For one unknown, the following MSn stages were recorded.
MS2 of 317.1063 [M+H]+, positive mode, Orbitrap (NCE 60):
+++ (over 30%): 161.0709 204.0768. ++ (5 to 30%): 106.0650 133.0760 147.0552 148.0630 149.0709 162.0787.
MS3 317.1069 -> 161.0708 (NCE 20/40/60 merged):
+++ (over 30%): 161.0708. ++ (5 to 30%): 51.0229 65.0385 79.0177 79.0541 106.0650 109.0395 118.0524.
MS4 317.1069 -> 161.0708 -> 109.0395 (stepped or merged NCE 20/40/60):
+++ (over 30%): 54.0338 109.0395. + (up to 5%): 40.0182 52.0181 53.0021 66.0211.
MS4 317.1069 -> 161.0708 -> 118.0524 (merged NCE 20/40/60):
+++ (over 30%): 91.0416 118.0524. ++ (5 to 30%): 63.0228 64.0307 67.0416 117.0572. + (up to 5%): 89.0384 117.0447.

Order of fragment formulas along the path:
C15H17N4O2S+ -(C6H8N2OS)-> C9H9N2O+ -(C4H4)-> C5H5N2O+
C15H17N4O2S+ -(C6H8N2OS)-> C9H9N2O+ -(C2H3O)-> C7H6N2+
Q: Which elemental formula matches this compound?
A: C15H16N4O2S
Q: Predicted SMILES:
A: c1cnn(C)c1-c1ccc(CNC(=O)NCc2cccs2)o1
